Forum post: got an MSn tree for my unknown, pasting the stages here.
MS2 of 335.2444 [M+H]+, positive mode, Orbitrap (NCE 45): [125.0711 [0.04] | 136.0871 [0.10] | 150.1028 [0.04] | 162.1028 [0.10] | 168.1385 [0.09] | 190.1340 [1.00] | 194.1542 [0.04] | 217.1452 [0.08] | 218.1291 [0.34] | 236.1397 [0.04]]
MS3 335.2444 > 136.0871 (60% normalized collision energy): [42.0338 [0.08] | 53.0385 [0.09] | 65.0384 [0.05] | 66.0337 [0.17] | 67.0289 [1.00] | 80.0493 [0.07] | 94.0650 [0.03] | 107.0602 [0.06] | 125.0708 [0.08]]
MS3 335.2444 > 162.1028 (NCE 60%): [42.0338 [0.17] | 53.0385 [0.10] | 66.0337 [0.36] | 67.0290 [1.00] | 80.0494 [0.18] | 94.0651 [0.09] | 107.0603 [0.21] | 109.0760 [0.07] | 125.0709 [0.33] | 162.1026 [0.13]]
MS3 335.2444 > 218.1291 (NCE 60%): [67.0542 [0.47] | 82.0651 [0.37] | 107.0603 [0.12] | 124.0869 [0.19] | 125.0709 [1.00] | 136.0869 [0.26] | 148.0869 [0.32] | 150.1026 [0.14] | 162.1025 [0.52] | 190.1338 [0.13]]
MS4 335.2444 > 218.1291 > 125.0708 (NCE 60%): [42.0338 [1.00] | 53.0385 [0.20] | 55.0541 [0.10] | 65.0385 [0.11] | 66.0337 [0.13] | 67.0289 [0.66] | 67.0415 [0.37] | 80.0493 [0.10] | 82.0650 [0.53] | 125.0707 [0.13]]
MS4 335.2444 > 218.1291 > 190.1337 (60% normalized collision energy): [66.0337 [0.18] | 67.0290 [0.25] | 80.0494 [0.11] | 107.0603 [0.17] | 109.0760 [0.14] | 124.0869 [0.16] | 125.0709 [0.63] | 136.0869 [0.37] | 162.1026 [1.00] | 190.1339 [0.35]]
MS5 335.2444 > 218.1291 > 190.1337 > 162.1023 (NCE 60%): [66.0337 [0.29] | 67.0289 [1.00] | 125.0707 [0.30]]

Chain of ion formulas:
C18H31N4O2+ -(C11H21NO2)-> C7H10N3+
C18H31N4O2+ -(C9H19NO2)-> C9H12N3+
C18H31N4O2+ -(C6H15NO)-> C12H16N3O+ -(C6H7N)-> C6H9N2O+
C18H31N4O2+ -(C6H15NO)-> C12H16N3O+ -(CO)-> C11H16N3+ -(C2H4)-> C9H12N3+
FORMULA: C18H30N4O2
SMILES: CCC(C)C(CO)NC(=O)C1CCCN(c2nc(C)cc(C)n2)C1
